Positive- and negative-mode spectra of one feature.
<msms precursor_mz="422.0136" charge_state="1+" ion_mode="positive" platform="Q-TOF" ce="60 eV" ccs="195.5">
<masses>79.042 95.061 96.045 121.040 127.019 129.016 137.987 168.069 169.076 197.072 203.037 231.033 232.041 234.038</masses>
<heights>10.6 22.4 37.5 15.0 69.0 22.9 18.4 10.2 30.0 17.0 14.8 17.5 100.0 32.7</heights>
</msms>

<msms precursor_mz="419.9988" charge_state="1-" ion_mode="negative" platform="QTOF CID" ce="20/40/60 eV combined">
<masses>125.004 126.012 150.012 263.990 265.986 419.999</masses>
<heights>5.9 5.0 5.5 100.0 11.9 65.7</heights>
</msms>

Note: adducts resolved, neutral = 421.0063 from 422.0136 as [M+H]+; 421.0061 from 419.9988 as [M-H]-.
State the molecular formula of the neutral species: C18H13Cl2N3O3S. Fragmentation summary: from the [M+H]+ precursor, 231.033 C12H8ClN2O+, 197.072 C12H9N2O+, 169.076 C11H9N2+, 121.040 C6H5N2O+, 95.061 C5H7N2+. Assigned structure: O=C(Nc1cccnc1)c1cc(S(=O)(=O)Nc2ccc(Cl)cc2)ccc1Cl.
